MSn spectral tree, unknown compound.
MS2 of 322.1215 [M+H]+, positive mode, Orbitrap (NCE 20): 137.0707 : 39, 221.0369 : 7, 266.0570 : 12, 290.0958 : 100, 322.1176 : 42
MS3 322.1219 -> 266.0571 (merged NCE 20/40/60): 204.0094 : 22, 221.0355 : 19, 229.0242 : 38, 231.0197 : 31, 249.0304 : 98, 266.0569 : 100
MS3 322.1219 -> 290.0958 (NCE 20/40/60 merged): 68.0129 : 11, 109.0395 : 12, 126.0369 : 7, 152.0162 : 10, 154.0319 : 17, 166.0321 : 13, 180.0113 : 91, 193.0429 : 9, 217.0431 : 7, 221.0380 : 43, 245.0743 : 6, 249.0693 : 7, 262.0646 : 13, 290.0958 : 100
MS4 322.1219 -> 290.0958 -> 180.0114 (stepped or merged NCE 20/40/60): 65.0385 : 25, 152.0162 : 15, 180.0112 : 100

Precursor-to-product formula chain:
C15H20N3O3S+ -(CH12S)-> C14H8N3O3+
C15H20N3O3S+ -(CH4O)-> C14H16N3O2S+ -(C6H10N2)-> C8H6NO2S+
FORMULA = C15H19N3O3S
SMILES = CCn1cc(C(=O)Nc2sc(C)c(C)c2C(=O)OC)c(C)n1
